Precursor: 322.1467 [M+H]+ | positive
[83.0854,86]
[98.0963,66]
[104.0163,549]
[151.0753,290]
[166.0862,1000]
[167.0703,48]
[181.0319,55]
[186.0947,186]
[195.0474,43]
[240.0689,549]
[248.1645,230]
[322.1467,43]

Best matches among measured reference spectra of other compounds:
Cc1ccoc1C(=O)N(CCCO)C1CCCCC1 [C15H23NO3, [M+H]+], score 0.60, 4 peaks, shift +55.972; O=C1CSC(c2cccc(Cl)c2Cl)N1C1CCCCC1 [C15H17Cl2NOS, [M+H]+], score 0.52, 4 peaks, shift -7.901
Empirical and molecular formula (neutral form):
C17H23NO3S
Assign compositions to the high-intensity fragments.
248.1645 C15H22NO2+; 240.0689 C11H14NO3S+; 186.0947 C9H16NOS+; 166.0862 C9H12NO2+; 151.0753 C9H11O2+; 104.0163 C3H6NOS+; 98.0963 C6H12N+; 83.0854 C6H11+
Identify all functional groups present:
lactam, methoxy, thioether, benzene ring
Compound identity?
3-cyclohexyl-2-(2,5-dimethoxyphenyl)-1,3-thiazolidin-4-one
Propose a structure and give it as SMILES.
COc1ccc(OC)c(C2SCC(=O)N2C2CCCCC2)c1
MS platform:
Orbitrap ID-X
Energy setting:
NCE 30%
